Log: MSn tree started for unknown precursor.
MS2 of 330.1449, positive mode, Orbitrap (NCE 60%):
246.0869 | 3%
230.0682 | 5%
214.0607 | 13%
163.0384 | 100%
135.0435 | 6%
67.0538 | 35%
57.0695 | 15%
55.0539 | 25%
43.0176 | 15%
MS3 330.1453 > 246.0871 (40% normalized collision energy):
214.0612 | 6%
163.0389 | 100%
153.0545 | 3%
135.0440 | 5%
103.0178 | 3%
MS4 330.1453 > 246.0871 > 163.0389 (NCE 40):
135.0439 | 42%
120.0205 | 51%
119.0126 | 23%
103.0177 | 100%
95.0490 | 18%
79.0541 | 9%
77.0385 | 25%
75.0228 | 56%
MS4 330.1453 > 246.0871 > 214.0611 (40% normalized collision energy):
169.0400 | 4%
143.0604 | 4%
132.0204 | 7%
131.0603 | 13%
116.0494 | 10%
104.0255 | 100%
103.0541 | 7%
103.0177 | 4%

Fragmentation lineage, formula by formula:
C17H20N3O4+ -(C5H8O)-> C12H12N3O3+ -(C3H5N3)-> C9H7O3+
C17H20N3O4+ -(C5H8O)-> C12H12N3O3+ -(CH4O)-> C11H8N3O2+
{"adduct": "[M+H]+", "formula": "C17H19N3O4", "smiles": "COC(=O)c1ccc(C(=O)Nc2cnn(C3CCOCC3)c2)cc1"}
